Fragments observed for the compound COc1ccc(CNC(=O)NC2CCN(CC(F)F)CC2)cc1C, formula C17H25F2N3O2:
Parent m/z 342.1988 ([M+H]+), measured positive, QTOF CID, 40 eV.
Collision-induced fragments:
Product m/z	height	label
191.100	0.110	C8H13F2N2O+
148.094	0.437	C7H12F2N+
146.078	0.024	C7H10F2N+
135.081	1.000
120.061	0.047	C5H8F2N+
94.047	0.068	C3H6F2N+
91.055	0.038
